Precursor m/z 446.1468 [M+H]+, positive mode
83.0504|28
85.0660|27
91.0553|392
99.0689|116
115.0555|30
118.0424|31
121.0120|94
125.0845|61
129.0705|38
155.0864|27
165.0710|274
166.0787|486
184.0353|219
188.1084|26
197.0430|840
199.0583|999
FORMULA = C23H27NO4S2
FRAGMENTS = 199.0583 C13H11S+, 197.0430 C13H9S+, 121.0120 C7H5S+, 99.0689 C5H9NO+, 91.0553 C7H7+
SMILES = O=C(C(Sc1ccccc1)c1ccccc1)N(CC1CCCO1)C1CCS(=O)(=O)C1
NAME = N-(1,1-dioxo-1lambda6-thiolan-3-yl)-N-[(oxolan-2-yl)methyl]-2-phenyl-2-(phenylsulfanyl)acetamide
INSTRUMENT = Bruker timsTOF Pro 2
COLLISION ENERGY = 60 eV
CCS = 199.8
